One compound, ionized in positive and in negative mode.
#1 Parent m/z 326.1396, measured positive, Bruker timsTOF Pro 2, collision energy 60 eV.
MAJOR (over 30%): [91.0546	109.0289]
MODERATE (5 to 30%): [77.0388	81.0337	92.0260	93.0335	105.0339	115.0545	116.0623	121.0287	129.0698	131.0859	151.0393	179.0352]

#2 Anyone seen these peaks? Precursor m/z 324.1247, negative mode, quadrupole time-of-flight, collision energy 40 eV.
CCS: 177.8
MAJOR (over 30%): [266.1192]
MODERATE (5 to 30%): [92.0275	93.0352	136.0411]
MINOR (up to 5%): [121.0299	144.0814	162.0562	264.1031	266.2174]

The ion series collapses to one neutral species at 325.1323 from 326.1396 as [M+H]+, 325.1320 from 324.1247 as [M-H]-.
{"formula": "C19H19NO4", "fragments": "from the [M+H]+ precursor, 179.0352 C9H7O4+, 116.0623 C9H8+, 92.0260 C6H4O+, 91.0546 C7H7+, 77.0388 C6H5+", "smiles": "CC1Cc2ccccc2CN1C(=O)c1cccc(OCC(=O)O)c1"}
